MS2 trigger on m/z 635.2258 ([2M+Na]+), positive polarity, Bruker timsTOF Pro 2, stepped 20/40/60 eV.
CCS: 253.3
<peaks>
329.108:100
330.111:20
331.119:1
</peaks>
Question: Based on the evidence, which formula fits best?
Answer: C16H16F2N2O2
Question: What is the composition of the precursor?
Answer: C32H32F4N4NaO4+
Question: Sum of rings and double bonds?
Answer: 9
